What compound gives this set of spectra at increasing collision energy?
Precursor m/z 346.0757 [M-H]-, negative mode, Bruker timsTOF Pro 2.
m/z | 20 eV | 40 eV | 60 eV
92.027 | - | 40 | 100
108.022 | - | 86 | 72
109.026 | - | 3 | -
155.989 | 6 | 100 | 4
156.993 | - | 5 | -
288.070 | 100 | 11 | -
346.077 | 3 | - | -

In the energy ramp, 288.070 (C15H14NO3S-) starts as the base peak and 92.027 (C6H4O-) ends as it.
1. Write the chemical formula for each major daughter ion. 288.070 C15H14NO3S-; 155.989 C6H4O3S-; 92.027 C6H4O-
2. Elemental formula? C17H17NO5S
3. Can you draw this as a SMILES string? Cc1cccc2c1CCN2S(=O)(=O)c1ccc(OCC(=O)O)cc1
4. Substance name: 2-{4-[(4-methyl-2,3-dihydro-1H-indol-1-yl)sulfonyl]phenoxy}acetic acid
